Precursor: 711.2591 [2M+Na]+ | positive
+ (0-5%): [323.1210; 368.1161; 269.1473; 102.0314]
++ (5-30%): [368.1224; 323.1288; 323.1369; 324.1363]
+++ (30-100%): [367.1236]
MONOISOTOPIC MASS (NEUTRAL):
344.1348
Chemical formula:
C16H19F3N2O3
Write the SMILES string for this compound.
O=C(O)c1cccnc1N1CCC(C(F)(F)F)C2(CCOCC2)C1
Which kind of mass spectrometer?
Bruker timsTOF Pro 2
CE:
60 eV
CCS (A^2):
251.1
